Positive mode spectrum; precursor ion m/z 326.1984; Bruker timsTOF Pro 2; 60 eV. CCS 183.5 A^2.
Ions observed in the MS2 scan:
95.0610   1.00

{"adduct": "[M+H-H2O]+", "candidate_formulas": "C18H25N5O2 (+2.5 ppm), C10H29N7O4S (+4.4 ppm), C12H30ClN5O4 (+8.9 ppm); 28 CHNOPSFCl formulas within 10 ppm", "formula": "C18H25N5O2", "precursor_ion": "C18H24N5O+", "fragments": "95.0610 C5H7N2+", "smiles": "Cc1noc(C)c1CNC(=O)NC1CCN(Cc2ccccn2)CC1", "name": "3-[(3,5-dimethyl-1,2-oxazol-4-yl)methyl]-1-{1-[(pyridin-2-yl)methyl]piperidin-4-yl}urea"}
